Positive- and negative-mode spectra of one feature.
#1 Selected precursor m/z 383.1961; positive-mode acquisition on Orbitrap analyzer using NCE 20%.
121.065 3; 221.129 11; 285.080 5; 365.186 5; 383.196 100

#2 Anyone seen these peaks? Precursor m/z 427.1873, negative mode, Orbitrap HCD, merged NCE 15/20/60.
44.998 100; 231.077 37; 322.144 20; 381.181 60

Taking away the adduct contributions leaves 382.1888 from 383.1961 as [M+H]+; 382.1891 from 427.1873 as [M+HCOO]-.
formula	C22H26N2O4
fragments	from the [M+H]+ precursor, 365.186 C22H25N2O3+; 221.129 C12H17N2O2+; 121.065 C8H9O+
smiles	COc1ccc(CCC(=O)Nc2ccc(OC)c(N3CCCCC3=O)c2)cc1
